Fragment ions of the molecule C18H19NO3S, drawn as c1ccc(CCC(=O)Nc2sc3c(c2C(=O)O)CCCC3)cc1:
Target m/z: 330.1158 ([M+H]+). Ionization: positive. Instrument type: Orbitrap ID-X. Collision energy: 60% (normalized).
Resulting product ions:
{"MZ": [79.0540, 91.0541, 93.0697, 97.0106, 103.0541, 105.0698, 118.0650, 119.0728, 125.0418, 135.0262, 146.0599, 149.0233, 152.0527, 153.0367, 154.0684, 163.0211, 180.0477, 198.0583], "y": [0.03, 0.13, 0.03, 0.03, 0.03, 0.27, 0.09, 0.06, 0.12, 0.08, 0.02, 0.02, 0.12, 0.08, 0.10, 0.08, 1.00, 0.09]}
